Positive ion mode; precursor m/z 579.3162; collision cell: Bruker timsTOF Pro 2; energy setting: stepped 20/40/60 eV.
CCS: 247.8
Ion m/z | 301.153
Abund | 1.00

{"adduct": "[2M+Na]+", "formula": "C15H22N2O3", "precursor_ion": "C30H44N4NaO6+", "fragments": "301.153 C15H22N2NaO3+"}
